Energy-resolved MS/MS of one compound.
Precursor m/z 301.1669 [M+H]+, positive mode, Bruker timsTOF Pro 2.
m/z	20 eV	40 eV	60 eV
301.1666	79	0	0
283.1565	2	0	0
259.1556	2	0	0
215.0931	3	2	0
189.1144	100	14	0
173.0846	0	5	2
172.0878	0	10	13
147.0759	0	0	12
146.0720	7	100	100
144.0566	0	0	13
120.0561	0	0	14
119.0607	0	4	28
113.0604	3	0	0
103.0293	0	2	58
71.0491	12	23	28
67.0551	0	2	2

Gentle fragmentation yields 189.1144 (C10H13N4+) as the main ion, while stronger fragmentation makes 146.0720 (C8H8N3+) the main ion.
Question: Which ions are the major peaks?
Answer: 189.1144 C10H13N4+, 172.0878 C10H10N3+, 146.0720 C8H8N3+, 144.0566 C8H6N3+, 120.0561 C6H6N3+, 119.0607 C7H7N2+, 103.0293 C6H3N2+, 71.0491 C4H7O+
Question: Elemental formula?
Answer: C16H20N4O2
Question: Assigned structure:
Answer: N#Cc1ccnc(N2CCN(C(=O)CC3CCCO3)CC2)c1
